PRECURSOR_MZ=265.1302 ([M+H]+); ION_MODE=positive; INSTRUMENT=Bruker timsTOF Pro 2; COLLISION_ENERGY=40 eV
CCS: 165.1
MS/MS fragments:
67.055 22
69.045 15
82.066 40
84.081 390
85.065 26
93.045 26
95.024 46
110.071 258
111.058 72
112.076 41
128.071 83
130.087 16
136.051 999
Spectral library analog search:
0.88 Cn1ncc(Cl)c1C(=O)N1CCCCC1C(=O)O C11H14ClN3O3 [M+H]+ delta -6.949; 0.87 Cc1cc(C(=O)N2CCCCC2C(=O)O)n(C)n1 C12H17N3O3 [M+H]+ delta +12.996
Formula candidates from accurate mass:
C9H17FN4O4 (-1.7 ppm), C12H16N4O3 (+2.6 ppm), C10H18F2N4S (+3.4 ppm), C11H21ClN2O3 (-4.3 ppm), C11H20O7 (+7.7 ppm); 12 CHNOPSFCl formulas within 10 ppm
Anyone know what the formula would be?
C12H16N4O3
Degrees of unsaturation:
7
Functional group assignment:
carboxylic acid, urea, pyrrolidine, pyrimidine
Enter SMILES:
Cc1nccc(NC(=O)N2CCC(C)(C(=O)O)C2)n1
